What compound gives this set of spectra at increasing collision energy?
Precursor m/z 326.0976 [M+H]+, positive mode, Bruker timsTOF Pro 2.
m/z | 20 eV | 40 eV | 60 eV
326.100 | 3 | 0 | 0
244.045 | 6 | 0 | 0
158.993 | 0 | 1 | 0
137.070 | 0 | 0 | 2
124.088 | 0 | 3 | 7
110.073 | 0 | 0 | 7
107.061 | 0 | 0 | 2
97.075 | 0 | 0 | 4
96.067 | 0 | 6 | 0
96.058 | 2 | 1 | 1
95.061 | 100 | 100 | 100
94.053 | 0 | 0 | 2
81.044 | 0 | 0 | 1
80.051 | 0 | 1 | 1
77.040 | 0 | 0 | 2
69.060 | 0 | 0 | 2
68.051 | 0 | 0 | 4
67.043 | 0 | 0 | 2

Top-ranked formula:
C14H16FN3O3S
Proposed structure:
CN(Cc1cnn(C)c1)C(=O)CS(=O)(=O)c1ccc(F)cc1
Putative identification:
2-(4-fluorobenzenesulfonyl)-N-methyl-N-[(1-methyl-1H-pyrazol-4-yl)methyl]acetamide
